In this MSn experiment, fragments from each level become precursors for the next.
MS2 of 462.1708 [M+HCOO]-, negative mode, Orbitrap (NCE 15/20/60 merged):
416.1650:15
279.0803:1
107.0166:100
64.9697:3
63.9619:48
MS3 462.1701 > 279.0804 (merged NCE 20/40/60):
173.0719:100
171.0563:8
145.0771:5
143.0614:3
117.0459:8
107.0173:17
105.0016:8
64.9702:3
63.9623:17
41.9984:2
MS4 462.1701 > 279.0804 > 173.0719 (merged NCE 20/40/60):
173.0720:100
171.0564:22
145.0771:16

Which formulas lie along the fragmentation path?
C22H28N3O6S- -(C9H13NO3)-> C13H15N2O3S- -(C3H6O2S)-> C10H9N2O-
Empirical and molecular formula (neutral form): C21H27N3O4S
Assigned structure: CCCS(=O)(=O)N1CCCc2cc(NC(=O)Nc3ccccc3OCC)ccc21
